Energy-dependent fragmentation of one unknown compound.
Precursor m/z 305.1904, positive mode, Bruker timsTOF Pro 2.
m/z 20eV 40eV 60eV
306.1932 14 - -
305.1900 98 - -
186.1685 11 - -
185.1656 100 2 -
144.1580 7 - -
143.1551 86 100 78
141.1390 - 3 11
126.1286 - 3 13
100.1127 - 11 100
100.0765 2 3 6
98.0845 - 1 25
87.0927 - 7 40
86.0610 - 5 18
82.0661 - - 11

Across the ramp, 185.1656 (C10H21N2O+) is the base peak at the low end and 100.1127 (C6H14N+) at the high end.
{"adduct": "[M+H]+", "fragments": "185.1656 C10H21N2O+, 143.1551 C8H19N2+, 141.1390 C8H17N2+, 126.1286 C8H16N+, 100.1127 C6H14N+, 98.0845 C5H10N2+, 87.0927 C4H11N2+, 86.0610 C4H8NO+", "formula": "C14H28N2O3S", "smiles": "CC(C)C1CN(C)CCN1C(=O)CS(=O)(=O)C(C)(C)C"}
